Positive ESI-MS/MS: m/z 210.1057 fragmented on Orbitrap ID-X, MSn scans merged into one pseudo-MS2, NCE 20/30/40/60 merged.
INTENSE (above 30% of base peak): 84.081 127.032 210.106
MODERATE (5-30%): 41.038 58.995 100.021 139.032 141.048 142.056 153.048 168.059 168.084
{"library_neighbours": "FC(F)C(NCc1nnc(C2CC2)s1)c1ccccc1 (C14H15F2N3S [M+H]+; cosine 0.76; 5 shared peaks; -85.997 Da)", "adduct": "[M+H]+", "candidate_formulas": "C10H15N3S (-1.2 ppm), C8H17FNO2P (+1.6 ppm), C7H13F2N3O2 (+4.0 ppm); 4 CHNOPSFCl formulas within 5 ppm", "formula": "C10H15N3S", "fragments": "168.059 C7H10N3S+, 153.048 C7H9N2S+, 142.056 C6H10N2S+, 141.048 C6H9N2S+, 139.032 C6H7N2S+, 127.032 C5H7N2S+, 84.081 C5H10N+, 41.038 C3H5+", "class": "Azepines", "groups": "tertiary amine, thiazole", "smiles": "C=CCN1CCc2nc(N)sc2CC1", "name": "Talipexole"}
